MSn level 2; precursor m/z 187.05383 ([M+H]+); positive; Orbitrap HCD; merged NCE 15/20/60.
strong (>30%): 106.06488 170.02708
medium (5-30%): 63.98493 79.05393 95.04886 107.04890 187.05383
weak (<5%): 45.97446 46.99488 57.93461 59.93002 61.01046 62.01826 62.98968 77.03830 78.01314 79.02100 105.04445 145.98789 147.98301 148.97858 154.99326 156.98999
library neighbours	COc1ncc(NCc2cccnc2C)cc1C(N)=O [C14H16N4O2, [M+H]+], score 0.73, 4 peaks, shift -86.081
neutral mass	186.0463
candidate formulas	C7H10N2O2S (+1.4 ppm), C6H12ClFO3 (+3.5 ppm), C5H12FO4P (+4.5 ppm); 7 CHNOPSFCl formulas within 5 ppm
formula	C7H10N2O2S
neutral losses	H3N (ammonia) to 170.02708
smiles	NCc1ccc(S(N)(=O)=O)cc1
name	mafenide
